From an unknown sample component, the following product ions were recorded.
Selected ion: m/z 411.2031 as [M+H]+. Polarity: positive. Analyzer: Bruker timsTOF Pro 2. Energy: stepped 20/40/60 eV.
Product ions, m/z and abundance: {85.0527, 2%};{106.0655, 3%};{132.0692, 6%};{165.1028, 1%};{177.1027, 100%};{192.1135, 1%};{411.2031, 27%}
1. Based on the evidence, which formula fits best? C22H26N4O4
2. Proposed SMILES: O=C(COc1cccc(N2CCCC2=O)c1)NCc1ccc(N2CCOCC2)nc1
